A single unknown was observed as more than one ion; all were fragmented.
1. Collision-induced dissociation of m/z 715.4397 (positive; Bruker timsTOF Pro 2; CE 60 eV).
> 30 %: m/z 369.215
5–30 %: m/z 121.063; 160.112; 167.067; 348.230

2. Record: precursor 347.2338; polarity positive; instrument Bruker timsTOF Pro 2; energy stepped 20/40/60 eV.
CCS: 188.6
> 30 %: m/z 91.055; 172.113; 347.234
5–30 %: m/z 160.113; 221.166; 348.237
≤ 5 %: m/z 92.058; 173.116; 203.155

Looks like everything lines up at 346.2252 from 715.4397 as [2M+Na]+, 346.2265 from 347.2338 as [M+H]+ neutral.
Write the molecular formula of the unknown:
C20H30N2O3
What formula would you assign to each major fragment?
from the [M+H]+ precursor, 221.166 C13H21N2O+; 172.113 C12H14N+; 160.113 C11H14N+; 91.055 C7H7+
Write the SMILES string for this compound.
CN(CC1(O)CCN(Cc2ccccc2)C1)C(=O)C1(O)CC(C)(C)C1
Best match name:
N-[(1-benzyl-3-hydroxypyrrolidin-3-yl)methyl]-1-hydroxy-N,3,3-trimethylcyclobutane-1-carboxamide
